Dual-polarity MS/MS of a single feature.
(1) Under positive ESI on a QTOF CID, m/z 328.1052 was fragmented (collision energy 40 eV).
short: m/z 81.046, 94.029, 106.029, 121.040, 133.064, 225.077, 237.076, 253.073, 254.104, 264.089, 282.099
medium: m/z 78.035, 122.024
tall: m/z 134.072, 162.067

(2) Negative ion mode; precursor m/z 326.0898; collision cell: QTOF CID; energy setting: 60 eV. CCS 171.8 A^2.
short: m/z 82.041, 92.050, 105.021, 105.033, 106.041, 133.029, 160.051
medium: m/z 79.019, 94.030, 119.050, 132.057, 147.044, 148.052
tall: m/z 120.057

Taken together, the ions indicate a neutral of 327.0979 from 328.1052 as [M+H]+; 327.0971 from 326.0898 as [M-H]-.
Which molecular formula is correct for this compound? C15H13N5O4
MS2 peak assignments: from the [M+H]+ precursor, 162.067 C8H8N3O+, 134.072 C7H8N3+, 122.024 C6H4NO2+, 81.046 C4H5N2+, 78.035 C5H4N+
Give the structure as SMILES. o1cccc1-c1nnc(CCNC(=O)c2cccc(C(=O)O)n2)[nH]1
